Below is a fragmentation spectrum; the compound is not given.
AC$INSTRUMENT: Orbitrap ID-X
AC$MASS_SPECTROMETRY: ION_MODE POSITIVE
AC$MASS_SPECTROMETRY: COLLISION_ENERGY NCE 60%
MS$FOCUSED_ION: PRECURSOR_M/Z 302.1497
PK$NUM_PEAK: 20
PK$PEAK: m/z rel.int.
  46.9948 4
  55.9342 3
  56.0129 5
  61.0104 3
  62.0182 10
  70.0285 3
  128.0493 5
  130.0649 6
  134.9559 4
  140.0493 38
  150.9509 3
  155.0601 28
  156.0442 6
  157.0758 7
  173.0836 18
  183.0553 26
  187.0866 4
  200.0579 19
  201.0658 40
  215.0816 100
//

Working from [M+H]+: M = 302.1497 - 1.0073 = 301.1424 Da.
15 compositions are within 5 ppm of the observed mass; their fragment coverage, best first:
C16H19N3O3 -0.7 ppm, 91%
C10H20N7O2P +2.7 ppm, 66%
C11H20ClN7O +2.1 ppm, 56%
C9H16FN9O2 +4.4 ppm, 54%
Note: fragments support C16H19N3O3 best. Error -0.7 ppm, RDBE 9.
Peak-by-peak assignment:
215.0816 C12H11N2O2+, loss of morpholine (C4H9NO)
201.0658 C11H9N2O2+, loss of C5H11NO
200.0579 C11H8N2O2+, loss of C5H12NO
183.0553 C11H7N2O+, loss of C5H13NO2
173.0836 C11H11NO+, loss of C5H9N2O2
155.0601 C10H7N2+, loss of C6H13NO3
140.0493 C10H6N+, loss of C6H14N2O3
Verdict: c1(CNC(=O)N2CCOCC2)cc(OC)nc2ccccc12 (formula C16H19N3O3).
